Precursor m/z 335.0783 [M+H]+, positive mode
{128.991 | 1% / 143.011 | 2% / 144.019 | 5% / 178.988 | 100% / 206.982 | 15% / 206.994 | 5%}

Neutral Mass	334.0696
Formula	C14H14ClF3N2O2
Precursor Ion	C14H15ClF3N2O2+
Smiles	CC1CN(C(=O)c2cc(Cl)cc(C(F)(F)F)c2)CC1C(N)=O
Instrument	Bruker timsTOF Pro 2
Collision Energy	60 eV
